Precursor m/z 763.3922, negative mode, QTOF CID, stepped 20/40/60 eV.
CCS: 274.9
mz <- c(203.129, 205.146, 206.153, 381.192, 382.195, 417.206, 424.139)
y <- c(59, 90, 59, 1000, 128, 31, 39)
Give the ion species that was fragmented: [2M-H]-
What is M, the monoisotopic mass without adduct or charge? 382.2005
Which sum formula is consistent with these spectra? C21H26N4O3
Can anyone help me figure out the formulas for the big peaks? 381.192 C21H25N4O3-, 206.153 C13H20NO-, 205.146 C11H17N4-
Calculate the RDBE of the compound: 11
What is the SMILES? CC(C)c1ccnc(N2CCN(C(=O)CCc3ccccc3C(=O)O)CC2)n1
